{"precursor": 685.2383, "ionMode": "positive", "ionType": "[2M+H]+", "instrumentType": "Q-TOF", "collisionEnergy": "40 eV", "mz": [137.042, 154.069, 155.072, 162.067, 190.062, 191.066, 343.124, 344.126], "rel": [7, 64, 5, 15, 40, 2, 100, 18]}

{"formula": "C17H18N4O2S", "smiles": "Cc1[nH]c2ccnn2c(=O)c1CC(=O)N1CCCC1c1ccsc1"}
